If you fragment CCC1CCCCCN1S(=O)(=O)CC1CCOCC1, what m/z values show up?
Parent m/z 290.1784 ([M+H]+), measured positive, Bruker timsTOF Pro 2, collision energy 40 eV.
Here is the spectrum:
67.055/3 [C5H7+] 69.070/37 [C5H9+] 70.066/8 [C4H8N+] 77.039/6 [C6H5+] 79.055/41 [C6H7+] 81.070/100 [C6H9+] 83.049/9 [C5H7O+] 84.081/11 [C5H10N+] 97.063/6 [C6H9O+] 98.097/8 [C6H12N+] 99.081/57 [C6H11O+] 126.128/6 [C8H16N+] 128.143/5 [C8H18N+] 140.146/2 163.042/52 [C6H11O3S+] 290.175/2
Ion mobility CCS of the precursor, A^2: 167.4
